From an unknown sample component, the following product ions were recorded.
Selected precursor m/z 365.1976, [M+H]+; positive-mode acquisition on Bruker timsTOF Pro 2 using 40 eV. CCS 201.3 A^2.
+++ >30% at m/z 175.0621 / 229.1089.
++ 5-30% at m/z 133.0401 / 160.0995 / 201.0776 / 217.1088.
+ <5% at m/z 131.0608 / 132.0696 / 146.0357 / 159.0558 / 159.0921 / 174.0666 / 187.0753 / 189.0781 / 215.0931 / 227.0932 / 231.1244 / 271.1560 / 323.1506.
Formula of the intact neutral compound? C21H24N4O2
Functional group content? aniline nitrogen; benzene ring; pyridine; piperidine
Top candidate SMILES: CC(C)c1noc(-c2ccnc(N3CCC(Oc4ccccc4)CC3)c2)n1
Which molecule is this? 2-(4-phenoxypiperidin-1-yl)-4-[3-(propan-2-yl)-1,2,4-oxadiazol-5-yl]pyridine
